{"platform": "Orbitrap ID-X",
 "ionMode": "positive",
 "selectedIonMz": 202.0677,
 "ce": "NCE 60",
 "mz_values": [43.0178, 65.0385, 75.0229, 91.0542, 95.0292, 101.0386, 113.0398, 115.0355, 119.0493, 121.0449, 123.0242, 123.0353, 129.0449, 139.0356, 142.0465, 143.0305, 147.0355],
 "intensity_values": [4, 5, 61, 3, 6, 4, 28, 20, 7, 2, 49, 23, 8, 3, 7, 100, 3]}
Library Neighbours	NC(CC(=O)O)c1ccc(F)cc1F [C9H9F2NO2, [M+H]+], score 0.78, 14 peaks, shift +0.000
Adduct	[M+H]+
Candidate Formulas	C9H9F2NO2 (+1.4 ppm), C12H11NS (-4.0 ppm), C6H10F3NO3 (-4.2 ppm)
Formula	C9H9F2NO2
Diagnostic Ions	91.0542 = benzyl/tropylium
Smiles	NC(CC(=O)O)c1c(F)cccc1F
Name	(3R)-3-amino-3-(2,6-difluorophenyl)propanoic acid
